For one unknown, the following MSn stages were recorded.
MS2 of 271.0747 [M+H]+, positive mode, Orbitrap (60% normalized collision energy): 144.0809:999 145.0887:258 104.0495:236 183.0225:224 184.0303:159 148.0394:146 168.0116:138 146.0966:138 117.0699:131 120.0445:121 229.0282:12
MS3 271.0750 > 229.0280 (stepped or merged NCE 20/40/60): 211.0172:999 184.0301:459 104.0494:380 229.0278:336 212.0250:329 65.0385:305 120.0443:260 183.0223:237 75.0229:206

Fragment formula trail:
C11H15N2O4S+ -(C3H6)-> C8H9N2O4S+
- Deduce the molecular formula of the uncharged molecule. C11H14N2O4S
- Deduced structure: C=CCN(C)c1ccc(S(N)(=O)=O)cc1C(=O)O
